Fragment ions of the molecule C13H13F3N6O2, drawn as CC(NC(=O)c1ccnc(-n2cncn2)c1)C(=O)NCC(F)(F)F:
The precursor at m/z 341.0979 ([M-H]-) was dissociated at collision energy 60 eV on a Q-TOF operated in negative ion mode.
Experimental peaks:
above 30% of base peak: 68.026 [C2H2N3-], 145.052 [C7H5N4-]. 5-30%: 68.996 [CF3-]. below 5%: 65.999, 171.030 [C8H3N4O-], 86.005 [C3HFNO-].
CCS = 176.2
